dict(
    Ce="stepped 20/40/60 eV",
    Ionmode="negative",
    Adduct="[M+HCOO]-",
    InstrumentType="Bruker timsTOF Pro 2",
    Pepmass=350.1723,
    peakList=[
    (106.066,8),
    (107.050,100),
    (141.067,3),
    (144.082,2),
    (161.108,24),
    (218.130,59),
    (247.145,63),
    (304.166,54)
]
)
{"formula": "C16H23N3O3", "smiles": "O=C(NC)NC1CN(C(=O)C(CC)Oc2ccccc2C)C1"}
